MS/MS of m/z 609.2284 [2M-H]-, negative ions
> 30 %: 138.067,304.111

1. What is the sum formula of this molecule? C15H16FN3O3
2. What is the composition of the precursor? C30H31F2N6O6-
3. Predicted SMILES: CCn1cc(C(=O)NCC(C(=O)O)c2ccc(F)cc2)cn1
4. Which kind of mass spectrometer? Bruker timsTOF Pro 2
5. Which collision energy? 20/40/60 eV combined
6. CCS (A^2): 233.8
